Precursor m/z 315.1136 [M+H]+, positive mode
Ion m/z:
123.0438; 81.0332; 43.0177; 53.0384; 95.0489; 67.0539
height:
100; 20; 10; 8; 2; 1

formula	C17H15FN2O3
groups	amide; benzene ring; furan; aryl fluoride
smiles	Cc1cc(C(=O)NCc2cc(-c3ccc(F)cc3)on2)c(C)o1
instrument	Orbitrap ID-X
collision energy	NCE 60%
